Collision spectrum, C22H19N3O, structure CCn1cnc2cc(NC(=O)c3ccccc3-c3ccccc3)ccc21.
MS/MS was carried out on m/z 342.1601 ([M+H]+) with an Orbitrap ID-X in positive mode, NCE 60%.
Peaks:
big peaks:
153.0698, 181.0647
mid-size peaks:
135.0552, 152.0620, 161.0947, 163.0865, 342.1598
small peaks:
132.0556, 133.0634, 148.0630, 162.1026, 188.0818
